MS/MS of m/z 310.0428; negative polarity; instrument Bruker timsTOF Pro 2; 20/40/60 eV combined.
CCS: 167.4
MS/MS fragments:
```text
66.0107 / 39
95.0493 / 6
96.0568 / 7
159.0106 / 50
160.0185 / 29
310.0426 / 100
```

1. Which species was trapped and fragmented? [M-H]-
2. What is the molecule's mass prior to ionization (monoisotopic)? 311.0495
3. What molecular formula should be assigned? C13H14ClN3O2S
4. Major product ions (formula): 160.0185 C4H6N3O2S-; 159.0106 C4H5N3O2S-; 96.0568 C4H6N3-; 66.0107 C2N3-
5. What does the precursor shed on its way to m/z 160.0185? C9H7Cl
6. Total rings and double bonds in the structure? 8
7. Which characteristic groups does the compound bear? sulfone, benzene ring, aryl chloride
8. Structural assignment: n1nc(CC)[nH]c1S(=O)(=O)C1CCc2c(Cl)cccc21
